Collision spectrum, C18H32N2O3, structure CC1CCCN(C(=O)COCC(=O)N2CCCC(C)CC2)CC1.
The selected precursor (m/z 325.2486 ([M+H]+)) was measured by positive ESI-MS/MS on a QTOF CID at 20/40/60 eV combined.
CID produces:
70.065 3
83.085 8
112.112 61
126.128 29
154.123 11
184.134 100
212.128 50
325.249 74
